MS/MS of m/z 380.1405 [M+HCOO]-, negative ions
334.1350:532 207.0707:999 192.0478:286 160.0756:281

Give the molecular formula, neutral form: C15H21N5O2S
Total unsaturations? 8
Anyone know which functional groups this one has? amide, thioether, pyrimidine
Inferred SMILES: CSc1nc2nc(C)c(CC(=O)NCC3CCCO3)c(C)n2n1
Which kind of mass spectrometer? Bruker timsTOF Pro 2
Collision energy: stepped 20/40/60 eV
CCS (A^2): 194.7
